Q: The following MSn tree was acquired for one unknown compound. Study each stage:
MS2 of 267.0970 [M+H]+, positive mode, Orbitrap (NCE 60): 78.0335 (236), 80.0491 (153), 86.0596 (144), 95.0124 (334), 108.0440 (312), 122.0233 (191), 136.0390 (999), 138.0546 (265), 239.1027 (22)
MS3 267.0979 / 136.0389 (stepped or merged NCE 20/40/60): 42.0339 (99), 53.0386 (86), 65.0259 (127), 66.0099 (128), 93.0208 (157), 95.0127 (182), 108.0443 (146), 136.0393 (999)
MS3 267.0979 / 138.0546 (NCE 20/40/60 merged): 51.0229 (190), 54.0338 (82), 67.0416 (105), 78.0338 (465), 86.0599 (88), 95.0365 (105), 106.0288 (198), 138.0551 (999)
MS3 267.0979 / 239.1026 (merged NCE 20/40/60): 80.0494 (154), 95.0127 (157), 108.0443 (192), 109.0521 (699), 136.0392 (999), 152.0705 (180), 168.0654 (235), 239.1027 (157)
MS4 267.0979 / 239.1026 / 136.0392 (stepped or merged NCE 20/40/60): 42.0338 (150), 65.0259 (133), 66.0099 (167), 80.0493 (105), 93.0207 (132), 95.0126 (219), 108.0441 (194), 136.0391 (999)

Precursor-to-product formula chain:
C12H15N2O5+, minus C5H9NO3 gives C7H6NO2+
C12H15N2O5+, minus C5H7NO3 gives C7H8NO2+
C12H15N2O5+, minus CO gives C11H15N2O4+, minus C4H9NO2 gives C7H6NO2+
Which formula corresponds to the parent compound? C12H14N2O5. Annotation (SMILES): COc1ccc(C(=O)N2CCOC(C(=O)O)C2)cn1.
